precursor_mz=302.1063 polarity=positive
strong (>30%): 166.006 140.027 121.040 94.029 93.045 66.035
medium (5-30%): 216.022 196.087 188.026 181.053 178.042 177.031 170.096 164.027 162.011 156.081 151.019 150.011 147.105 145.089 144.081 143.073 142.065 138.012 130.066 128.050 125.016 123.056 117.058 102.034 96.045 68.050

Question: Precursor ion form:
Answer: [M+H]+
Question: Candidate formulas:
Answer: C12H17FN3O3P (-0.4 ppm), C16H16ClN3O (+2.8 ppm), C9H18F2N3O4P (-4.2 ppm), C11H13F6N3 (-7.8 ppm); 36 CHNOPSFCl formulas within 10 ppm
Question: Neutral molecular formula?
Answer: C16H16ClN3O
Question: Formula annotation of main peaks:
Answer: 166.006 C8H5ClNO+, 164.027 C9H7ClN+, 144.081 C10H10N+, 140.027 C7H7ClN+, 130.066 C9H8N+, 121.040 C6H5N2O+, 93.045 C5H5N2+, 66.035 C4H4N+
Question: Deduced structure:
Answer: Clc1ccc2c(c1)N(C(=O)c1cncnc1C)CCCC2
Question: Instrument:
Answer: Bruker timsTOF Pro 2
Question: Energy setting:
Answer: 60 eV
Question: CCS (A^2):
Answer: 169.1
